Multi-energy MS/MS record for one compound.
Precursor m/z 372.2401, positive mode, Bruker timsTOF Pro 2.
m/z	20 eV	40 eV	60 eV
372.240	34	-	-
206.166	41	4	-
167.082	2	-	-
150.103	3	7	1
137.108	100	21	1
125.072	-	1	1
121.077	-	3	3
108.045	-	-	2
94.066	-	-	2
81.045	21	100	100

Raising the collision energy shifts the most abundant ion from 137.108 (C8H13N2+) to 81.045 (C4H5N2+).
{"adduct": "[M+H]+", "formula": "C20H29N5O2", "smiles": "CC(=O)NCc1cc(OC2CCN(Cc3cnn(C(C)(C)C)c3)C2)ccn1"}
